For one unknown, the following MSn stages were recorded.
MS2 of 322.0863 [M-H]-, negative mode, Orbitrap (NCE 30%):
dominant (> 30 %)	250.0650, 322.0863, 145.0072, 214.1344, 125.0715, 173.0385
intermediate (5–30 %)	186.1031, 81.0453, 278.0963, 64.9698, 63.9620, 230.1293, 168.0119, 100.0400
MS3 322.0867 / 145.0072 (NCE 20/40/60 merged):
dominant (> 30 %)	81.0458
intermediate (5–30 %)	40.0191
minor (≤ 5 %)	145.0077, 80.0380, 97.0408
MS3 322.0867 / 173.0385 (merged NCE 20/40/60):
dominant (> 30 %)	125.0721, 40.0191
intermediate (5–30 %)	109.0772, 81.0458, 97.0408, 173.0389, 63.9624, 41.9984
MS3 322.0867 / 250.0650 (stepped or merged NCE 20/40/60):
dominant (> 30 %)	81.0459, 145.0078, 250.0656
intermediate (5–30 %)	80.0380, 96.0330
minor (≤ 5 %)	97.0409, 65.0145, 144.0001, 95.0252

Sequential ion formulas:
C14H16N3O4S-, minus C10H11NO2 gives C4H5N2O2S-
C14H16N3O4S-, minus C8H7NO2 gives C6H9N2O2S-
C14H16N3O4S-, minus C3H4O2 gives C11H12N3O2S-
So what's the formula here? C14H17N3O4S. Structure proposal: CCn1cc(S(=O)(=O)NCc2ccc(C(=O)O)cc2)nc1C.
